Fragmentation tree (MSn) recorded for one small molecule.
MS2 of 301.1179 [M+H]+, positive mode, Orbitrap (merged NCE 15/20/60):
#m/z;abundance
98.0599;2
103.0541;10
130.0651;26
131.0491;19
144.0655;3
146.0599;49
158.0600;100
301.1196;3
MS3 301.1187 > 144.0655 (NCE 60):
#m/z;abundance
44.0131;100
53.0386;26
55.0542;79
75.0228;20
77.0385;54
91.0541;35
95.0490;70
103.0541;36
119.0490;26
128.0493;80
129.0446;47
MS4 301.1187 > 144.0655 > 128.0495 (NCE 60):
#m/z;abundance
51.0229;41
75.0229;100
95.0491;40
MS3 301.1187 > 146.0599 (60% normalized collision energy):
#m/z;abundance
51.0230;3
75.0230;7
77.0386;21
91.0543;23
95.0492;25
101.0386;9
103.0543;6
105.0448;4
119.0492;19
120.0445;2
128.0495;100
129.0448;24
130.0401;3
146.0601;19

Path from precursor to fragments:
C16H17N2O4+ -(C10H7NO)-> C6H10NO3+
C16H17N2O4+ -(C7H9NO3)-> C9H8NO+
formula	C16H16N2O4
smiles	O=C(O)C1CCC1C(=O)NCc1c[nH]c(=O)c2ccccc12
